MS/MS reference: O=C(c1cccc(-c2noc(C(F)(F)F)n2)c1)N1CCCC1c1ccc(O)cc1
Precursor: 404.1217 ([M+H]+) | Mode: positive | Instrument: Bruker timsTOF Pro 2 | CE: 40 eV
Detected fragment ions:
(91.055,3),(107.050,5),(119.086,5),(132.058,3),(144.032,4) (C8H4N2O+),(147.081,19),
(193.021,2) (C9H3F2N2O+),(241.023,100) (C10H4F3N2O2+)
